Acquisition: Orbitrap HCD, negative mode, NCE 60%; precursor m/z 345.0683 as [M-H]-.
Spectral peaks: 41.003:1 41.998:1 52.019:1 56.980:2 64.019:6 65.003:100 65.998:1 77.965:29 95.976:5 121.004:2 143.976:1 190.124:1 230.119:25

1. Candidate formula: C14H19ClN2O4S
2. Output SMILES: CC(NC(=O)c1cc(S(N)(=O)=O)c(Cl)o1)C1CC2CCC1C2
3. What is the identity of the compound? N-(1-{bicyclo[2.2.1]heptan-2-yl}ethyl)-5-chloro-4-sulfamoylfuran-2-carboxamide
